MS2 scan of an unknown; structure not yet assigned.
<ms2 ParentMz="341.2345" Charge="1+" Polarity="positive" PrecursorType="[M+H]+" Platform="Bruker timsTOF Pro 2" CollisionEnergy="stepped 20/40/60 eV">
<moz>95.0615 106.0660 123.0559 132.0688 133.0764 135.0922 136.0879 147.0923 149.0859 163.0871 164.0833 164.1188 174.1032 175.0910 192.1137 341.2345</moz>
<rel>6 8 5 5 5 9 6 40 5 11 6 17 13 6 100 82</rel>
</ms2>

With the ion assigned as [M+H]+, the free molecule has mass 341.2345 - 1.0073 = 340.2272.
20 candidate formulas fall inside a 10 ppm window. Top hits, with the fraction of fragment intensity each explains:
C17H29FN4O2 -0.7 ppm, 92%
C20H28N4O +2.7 ppm, 95%
C17H32N4OS -7.2 ppm, 95%
Result: C20H28N4O (+2.7 ppm, RDBE 9). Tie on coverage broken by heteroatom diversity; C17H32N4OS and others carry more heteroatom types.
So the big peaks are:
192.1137 C10H14N3O+, loss of C10H15N
174.1032 C10H12N3+, loss of C10H17NO
164.1188 C9H14N3+, loss of C11H15NO
163.0871 C9H11N2O+, loss of C11H18N2
147.0923 C9H11N2+, loss of C11H18N2O
135.0922 C8H11N2+, loss of C12H18N2O
106.0660 C7H8N+, loss of C13H21N3O
Fragment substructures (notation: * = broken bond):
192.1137 *C(=O)c1cn(C)nc1C1CCCNC1
164.1188 *c1cn(C)nc1C1CCCNC1
The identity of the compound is CCc1ccc(NC(=O)c2cn(C)nc2C2CCCNC2)cc1CC, formula C20H28N4O.
